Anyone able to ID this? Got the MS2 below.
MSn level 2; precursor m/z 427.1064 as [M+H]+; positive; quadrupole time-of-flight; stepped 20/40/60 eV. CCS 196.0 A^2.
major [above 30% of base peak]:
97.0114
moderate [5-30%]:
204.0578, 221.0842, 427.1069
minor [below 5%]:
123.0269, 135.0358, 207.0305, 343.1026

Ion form [M+H]+; neutral M computed as 427.1064 - 1.0073 = 426.0991.
Formula: C21H19FN4OS2, +1.6 ppm, RDBE 14 (one of 282 candidates at 10 ppm).
The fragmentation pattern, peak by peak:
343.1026 C17H16FN4OS+, loss of C4H4S
221.0842 C10H10FN4O+, loss of C11H10S2
204.0578 C10H7FN3O+, loss of C11H13NS2
Explained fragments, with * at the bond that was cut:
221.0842 *N(*)C(=O)c1nc(C)n(-c2ccc(F)cc2)n1
204.0578 *C(=O)c1nc(C)n(-c2ccc(F)cc2)n1
Everything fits Cc1nc(C(=O)N(CCc2cccs2)Cc2cccs2)nn1-c1ccc(F)cc1, a C21H19FN4OS2 molecule.
